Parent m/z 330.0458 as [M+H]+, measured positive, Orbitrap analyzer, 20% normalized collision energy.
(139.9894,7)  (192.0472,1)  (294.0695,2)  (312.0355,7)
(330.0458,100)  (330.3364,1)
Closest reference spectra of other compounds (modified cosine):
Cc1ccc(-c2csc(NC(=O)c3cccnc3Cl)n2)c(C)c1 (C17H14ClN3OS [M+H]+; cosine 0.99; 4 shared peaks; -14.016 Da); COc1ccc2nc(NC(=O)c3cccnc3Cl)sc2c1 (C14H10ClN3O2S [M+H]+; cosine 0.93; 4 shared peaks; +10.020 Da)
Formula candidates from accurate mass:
C15H14Cl2FNO2 (-0.1 ppm), C16H12ClN3OS (-1.3 ppm), C11H6F3N5O4 (+4.1 ppm), C12H13FN3O3PS (-4.3 ppm); 45 CHNOPSFCl formulas within 5 ppm
What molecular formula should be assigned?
C16H12ClN3OS
What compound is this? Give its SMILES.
Cc1sc(NC(=O)c2cccnc2Cl)nc1-c1ccccc1
